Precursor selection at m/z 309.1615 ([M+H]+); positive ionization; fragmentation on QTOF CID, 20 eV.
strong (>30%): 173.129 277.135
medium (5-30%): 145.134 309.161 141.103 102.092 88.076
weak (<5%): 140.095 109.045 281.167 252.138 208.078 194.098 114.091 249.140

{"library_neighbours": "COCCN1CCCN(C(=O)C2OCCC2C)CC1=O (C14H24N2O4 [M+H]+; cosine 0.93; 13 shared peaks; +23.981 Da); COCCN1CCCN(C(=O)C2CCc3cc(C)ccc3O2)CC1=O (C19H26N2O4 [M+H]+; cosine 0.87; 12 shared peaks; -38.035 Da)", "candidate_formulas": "C16H21FN2O3 (+2.0 ppm), C14H23F3N2S (+2.7 ppm), C14H26FO4P (-3.4 ppm), C9H24N8S2 (-7.5 ppm); 27 CHNOPSFCl formulas within 10 ppm", "formula": "C16H21FN2O3", "fragments": "277.135 C15H18FN2O2+; 173.129 C8H17N2O2+; 145.134 C7H17N2O+; 141.103 C7H13N2O+; 102.092 C5H12NO+", "groups": "amide; lactam; methoxy; benzene ring; aryl fluoride", "smiles": "COCCN1CCCN(C(=O)Cc2ccc(F)cc2)CC1=O"}
